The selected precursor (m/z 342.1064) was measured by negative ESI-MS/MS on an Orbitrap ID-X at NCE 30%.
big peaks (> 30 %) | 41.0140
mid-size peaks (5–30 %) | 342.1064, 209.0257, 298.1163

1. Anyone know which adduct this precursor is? [M-H]-
2. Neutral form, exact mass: 343.1144
3. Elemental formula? C15H16F3N3O3
4. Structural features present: amide, benzene ring, aryl fluoride
5. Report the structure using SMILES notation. CC(C)(C)C(NC(=O)c1ccc(F)c(C(F)F)c1)c1noc(=O)[nH]1
